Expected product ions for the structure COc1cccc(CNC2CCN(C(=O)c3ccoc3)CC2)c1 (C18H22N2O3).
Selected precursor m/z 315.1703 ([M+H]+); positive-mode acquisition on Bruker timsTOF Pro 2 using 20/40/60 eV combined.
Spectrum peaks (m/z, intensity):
strong (>30%): 121.065 [C8H9O+]
medium (5-30%): 77.039 [C6H5+] 78.046 [C6H6+] 91.054 [C7H7+] 95.013 [C5H3O2+] 178.087 [C10H12NO2+] 215.071 315.171 [C18H23N2O3+]
weak (<5%): 65.039 [C5H5+] 106.041 [C7H6O+] 127.087 [C6H11N2O+]
Collision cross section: 175.4
